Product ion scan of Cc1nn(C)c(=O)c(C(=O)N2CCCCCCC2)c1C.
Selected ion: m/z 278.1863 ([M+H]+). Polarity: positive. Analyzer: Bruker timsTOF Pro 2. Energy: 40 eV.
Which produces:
80.050|7,92.050|3,108.045|22,136.040|69,137.072|14,164.082|3,165.067|100
CCS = 162.6
